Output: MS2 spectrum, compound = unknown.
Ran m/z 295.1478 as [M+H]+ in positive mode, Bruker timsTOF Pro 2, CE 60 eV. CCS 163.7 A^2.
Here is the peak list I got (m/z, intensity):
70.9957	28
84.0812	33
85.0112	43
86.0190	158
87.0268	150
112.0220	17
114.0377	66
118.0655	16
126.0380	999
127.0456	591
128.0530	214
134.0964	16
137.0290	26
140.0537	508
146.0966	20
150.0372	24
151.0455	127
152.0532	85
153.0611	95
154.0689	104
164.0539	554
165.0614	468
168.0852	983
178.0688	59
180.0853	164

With [M+H]+ as the ion type, we get M = 295.1478 - 1.0073 = 294.1405.
Formula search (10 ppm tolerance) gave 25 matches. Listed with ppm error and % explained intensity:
C15H22N2O2S +1.1 ppm, 100%
C12H23FN2O3S -2.8 ppm, 72%
C10H23ClN6S +4.0 ppm, 72%
C8H19FN8OS +6.3 ppm, 99%
C13H21F3N2S +9.4 ppm, 88%
Fragment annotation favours C15H22N2O2S, with a +1.1 ppm error and RDBE of 6.
Given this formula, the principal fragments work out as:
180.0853 C10H14NS+, loss of C5H9NO2
168.0852 C9H14NS+, loss of C6H9NO2
165.0614 C9H11NS+, loss of C6H12NO2
164.0539 C9H10NS+, loss of C6H13NO2
151.0455 C8H9NS+, loss of C7H14NO2
140.0537 C7H10NS+, loss of C8H13NO2
128.0530 C6H10NS+, loss of C9H13NO2
127.0456 C6H9NS+, loss of C9H14NO2
126.0380 C6H8NS+, loss of C9H15NO2
Each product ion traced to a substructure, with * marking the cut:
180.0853 *CCCC(C*)c1nc(C)c(C)s1
128.0530 *C(*)c1nc(C)c(C)s1
127.0456 *C(*)c1nc(C)c(C)s1
126.0380 *C(*)c1nc(C)c(C)s1
Solution: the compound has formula C15H22N2O2S and SMILES Cc1nc(C2CCCN(C(=O)C3CCOC3)C2)sc1C.
